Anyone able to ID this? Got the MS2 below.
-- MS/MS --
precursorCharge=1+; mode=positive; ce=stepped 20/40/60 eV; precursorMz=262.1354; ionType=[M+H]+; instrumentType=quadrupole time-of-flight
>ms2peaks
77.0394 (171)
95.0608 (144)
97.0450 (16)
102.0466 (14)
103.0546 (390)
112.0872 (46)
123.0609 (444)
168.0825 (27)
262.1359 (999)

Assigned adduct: [M+H]+. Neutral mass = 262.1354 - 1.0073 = 261.1281 Da.
Formula: C14H16FN3O, +1.5 ppm, RDBE 8 (one of 12 candidates at 10 ppm).
Diagnostic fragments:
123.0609 C8H8F+, loss of C6H9N3O
112.0872 C5H10N3+, loss of C9H7FO
103.0546 C8H7+, loss of C6H10FN3O
95.0608 C5H7N2+, loss of C9H10FNO
It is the C14H16FN3O compound drawn as O=C(Nc1c(C)n[nH]c1C)C(C)c1ccccc1F.
